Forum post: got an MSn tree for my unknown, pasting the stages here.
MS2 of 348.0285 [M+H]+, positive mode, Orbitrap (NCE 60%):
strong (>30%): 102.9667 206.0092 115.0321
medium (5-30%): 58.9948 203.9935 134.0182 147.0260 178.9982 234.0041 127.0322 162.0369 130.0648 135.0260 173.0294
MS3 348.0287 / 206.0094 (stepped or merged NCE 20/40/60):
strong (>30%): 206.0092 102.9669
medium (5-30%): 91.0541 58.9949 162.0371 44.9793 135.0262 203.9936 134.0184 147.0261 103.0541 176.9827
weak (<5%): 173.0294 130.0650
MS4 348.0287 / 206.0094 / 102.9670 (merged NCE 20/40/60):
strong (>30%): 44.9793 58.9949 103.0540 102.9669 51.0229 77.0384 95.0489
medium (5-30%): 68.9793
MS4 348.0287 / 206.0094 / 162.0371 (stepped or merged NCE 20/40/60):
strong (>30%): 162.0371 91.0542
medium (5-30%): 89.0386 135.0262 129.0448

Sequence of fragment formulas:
C15H14N3OS3+, minus C5H6N2OS gives C10H8NS2+, minus CS gives C9H8NS+
Question: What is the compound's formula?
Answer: C15H13N3OS3
Question: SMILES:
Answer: c1(SCC(=O)Nc2nc(C)cs2)nc(-c2ccccc2)cs1
